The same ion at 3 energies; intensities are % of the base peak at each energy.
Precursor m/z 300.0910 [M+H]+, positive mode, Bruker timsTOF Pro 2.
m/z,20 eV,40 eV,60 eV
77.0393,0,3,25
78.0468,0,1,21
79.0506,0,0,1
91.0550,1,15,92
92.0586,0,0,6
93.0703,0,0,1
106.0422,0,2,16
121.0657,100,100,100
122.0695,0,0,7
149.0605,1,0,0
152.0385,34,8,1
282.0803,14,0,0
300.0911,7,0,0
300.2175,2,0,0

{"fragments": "282.0803 C13H16NO4S+, 152.0385 C4H10NO3S+, 121.0657 C8H9O+, 106.0422 C7H6O+, 91.0550 C7H7+, 78.0468 C6H6+, 77.0393 C6H5+", "formula": "C13H17NO5S", "smiles": "COc1cccc(CC(=O)NC2CS(=O)(=O)CC2O)c1", "name": "N-[(3S,4S)-4-hydroxy-1,1-dioxo-1lambda6-thiolan-3-yl]-2-(3-methoxyphenyl)acetamide"}
